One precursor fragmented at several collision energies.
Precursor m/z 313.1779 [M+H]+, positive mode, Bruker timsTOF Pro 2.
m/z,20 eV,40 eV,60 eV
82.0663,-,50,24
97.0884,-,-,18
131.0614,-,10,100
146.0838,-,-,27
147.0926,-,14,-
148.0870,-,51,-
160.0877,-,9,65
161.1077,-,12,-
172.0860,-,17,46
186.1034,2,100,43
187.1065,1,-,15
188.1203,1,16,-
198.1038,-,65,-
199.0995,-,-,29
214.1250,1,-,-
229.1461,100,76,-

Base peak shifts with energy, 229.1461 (C13H17N4+) first, then 131.0614 (C8H7N2+) at the top of the ramp.
What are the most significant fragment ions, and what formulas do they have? 229.1461 C13H17N4+; 199.0995 C11H11N4+; 186.1034 C11H12N3+; 172.0860 C10H10N3+; 161.1077 C10H13N2+; 160.0877 C9H10N3+; 148.0870 C8H10N3+; 147.0926 C9H11N2+
Which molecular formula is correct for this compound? C16H20N6O
Connectivity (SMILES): Cc1cc(C)c(C#N)c(N2CCN(C)C(c3nc(C)no3)C2)n1
